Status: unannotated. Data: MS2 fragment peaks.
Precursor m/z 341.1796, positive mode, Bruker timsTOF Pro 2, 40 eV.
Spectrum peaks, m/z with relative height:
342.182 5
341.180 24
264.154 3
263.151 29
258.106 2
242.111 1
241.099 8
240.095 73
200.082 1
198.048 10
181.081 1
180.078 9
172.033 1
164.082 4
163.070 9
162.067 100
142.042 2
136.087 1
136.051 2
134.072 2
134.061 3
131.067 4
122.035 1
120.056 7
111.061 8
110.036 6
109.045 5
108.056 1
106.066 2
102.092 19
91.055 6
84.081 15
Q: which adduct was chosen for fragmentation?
[M+H]+
Mass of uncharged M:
340.1711
From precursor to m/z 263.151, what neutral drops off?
C3H4F2
What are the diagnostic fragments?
84.081 = tetrahydropyridinium (piperidine type)
What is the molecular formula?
C16H22F2N4O2
Double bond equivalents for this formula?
7
functional_groups:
amide; alcohol; aniline nitrogen; piperidine; pyrazole
Give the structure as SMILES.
FC(F)C1CC(C2CC2)Nc2c(C(=O)N3CCCC(O)C3)cnn21
